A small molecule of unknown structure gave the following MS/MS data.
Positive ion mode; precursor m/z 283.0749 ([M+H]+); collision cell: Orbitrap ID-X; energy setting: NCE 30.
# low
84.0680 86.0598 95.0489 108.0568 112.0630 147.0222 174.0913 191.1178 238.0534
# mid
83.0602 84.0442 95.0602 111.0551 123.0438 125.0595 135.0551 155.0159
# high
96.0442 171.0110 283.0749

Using [M+H]+, the arithmetic 283.0749 - 1.0073 gives 282.0676 Da for M.
Accurate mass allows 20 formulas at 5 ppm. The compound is C12H14N2O4S (+0.7 ppm, 7 rings plus double bonds).
Top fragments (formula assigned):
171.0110 C7H7O3S+, loss of C5H8N2O
155.0159 C7H7O2S+, loss of C5H8N2O2
111.0551 C5H7N2O+, loss of C7H8O3S
96.0442 C5H6NO+, loss of C7H9NO3S
95.0602 C5H7N2+, loss of C7H8O4S
84.0680 C4H8N2+, loss of C8H7O4S
84.0442 C4H6NO+, loss of C8H9NO3S
83.0602 C4H7N2+, loss of C8H8O4S
Portions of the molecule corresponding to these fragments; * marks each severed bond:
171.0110 *S(=O)(=O)c1ccc(OC)cc1
111.0551 *NCc1ocnc1C
96.0442 *Cc1ocnc1C
84.0442 *c1ocnc1C
This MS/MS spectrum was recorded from COc1ccc(S(=O)(=O)NCc2ocnc2C)cc1, which has the formula C12H14N2O4S.
